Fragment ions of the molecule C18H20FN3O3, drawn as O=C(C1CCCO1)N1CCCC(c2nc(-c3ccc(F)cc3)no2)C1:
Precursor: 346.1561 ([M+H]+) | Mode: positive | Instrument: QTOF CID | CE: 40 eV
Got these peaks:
# high [above 30% of base peak]
71.0493 [C4H7O+], 84.0810 [C5H10N+], 112.0757 [C6H10NO+]
# mid [5-30%]
163.0315 [C8H4FN2O+], 248.1209 [C13H15FN3O+]
# low [below 5%]
82.0653 [C5H8N+], 94.0650 [C6H8N+], 149.0517 [C8H6FN2+], 182.1188
Ion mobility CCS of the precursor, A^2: 177.1
